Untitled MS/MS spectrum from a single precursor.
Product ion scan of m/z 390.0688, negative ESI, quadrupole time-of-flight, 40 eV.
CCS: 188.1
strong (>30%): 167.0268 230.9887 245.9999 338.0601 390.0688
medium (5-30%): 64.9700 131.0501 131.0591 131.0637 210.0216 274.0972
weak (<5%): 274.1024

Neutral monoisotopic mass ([M-H]-): 390.0688 + 1.0073 = 391.0761 Da
There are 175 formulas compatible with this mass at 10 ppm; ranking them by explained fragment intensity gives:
C11H17F4N5O2S2 +0.2 ppm, 100%
C13H15F2N5O5S -0.3 ppm, 100%
C18H18ClN3O3S +0.9 ppm, 100%
Although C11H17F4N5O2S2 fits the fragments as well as C18H18ClN3O3S does, the formula is C18H18ClN3O3S (+0.9 ppm, RDBE 11).
MS2 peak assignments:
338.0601 C17H12N3O3S-, loss of CH5Cl
245.9999 C9H9ClNO3S-, loss of C9H8N2
230.9887 C9H8ClO3S-, loss of C9H9N3
167.0268 C9H8ClO-, loss of C9H9N3O2S
131.0501 C9H7O-, loss of C9H10ClN3O2S
Formula C18H18ClN3O3S - structure Cc1cccc2nc(CNS(=O)(=O)c3cc(Cl)c4c(c3)CC(C)O4)cn12.
